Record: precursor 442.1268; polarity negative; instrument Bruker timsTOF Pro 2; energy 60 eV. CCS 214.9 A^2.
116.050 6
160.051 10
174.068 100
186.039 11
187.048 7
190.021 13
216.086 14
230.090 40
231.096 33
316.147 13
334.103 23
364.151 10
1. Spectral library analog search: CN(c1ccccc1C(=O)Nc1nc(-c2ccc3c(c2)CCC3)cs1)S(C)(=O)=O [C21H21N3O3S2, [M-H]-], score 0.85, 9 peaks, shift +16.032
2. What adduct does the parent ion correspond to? [M-H]-
3. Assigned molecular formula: C22H25N3O3S2
4. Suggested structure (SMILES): CCC(C)c1ccc(-c2csc(NC(=O)c3ccccc3N(C)S(C)(=O)=O)n2)cc1
5. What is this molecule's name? N-{4-[4-(butan-2-yl)phenyl]-1,3-thiazol-2-yl}-2-(N-methylmethanesulfonamido)benzamide
